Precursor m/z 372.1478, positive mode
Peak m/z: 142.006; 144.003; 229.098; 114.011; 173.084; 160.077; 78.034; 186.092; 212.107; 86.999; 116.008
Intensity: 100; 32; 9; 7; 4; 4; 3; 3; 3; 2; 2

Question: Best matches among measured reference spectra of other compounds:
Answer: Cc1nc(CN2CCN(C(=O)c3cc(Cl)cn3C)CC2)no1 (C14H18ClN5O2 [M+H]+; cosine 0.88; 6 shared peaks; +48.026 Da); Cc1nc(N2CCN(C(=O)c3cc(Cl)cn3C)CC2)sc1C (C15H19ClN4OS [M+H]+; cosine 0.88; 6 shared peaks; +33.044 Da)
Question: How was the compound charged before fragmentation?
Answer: [M+H]+
Question: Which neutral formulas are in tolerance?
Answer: C15H19F2N5O4 (0.0 ppm), C20H22ClN3O2 (+1.3 ppm), C16H15F2N9 (-3.6 ppm), C26H17N3 (-4.6 ppm), C11H23FN5O6P (+9.5 ppm); 78 CHNOPSFCl formulas within 10 ppm
Question: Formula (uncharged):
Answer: C20H22ClN3O2
Question: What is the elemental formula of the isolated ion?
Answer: C20H23ClN3O2+
Question: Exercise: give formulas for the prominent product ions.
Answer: 229.098 C13H13N2O2+; 142.006 C6H5ClNO+; 114.011 C5H5ClN+
Question: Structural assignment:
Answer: COc1ccc2[nH]cc(C3CCN(C(=O)c4cc(Cl)cn4C)CC3)c2c1
Question: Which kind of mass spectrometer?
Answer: Bruker timsTOF Pro 2
Question: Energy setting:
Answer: 40 eV
Question: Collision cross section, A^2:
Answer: 194.2
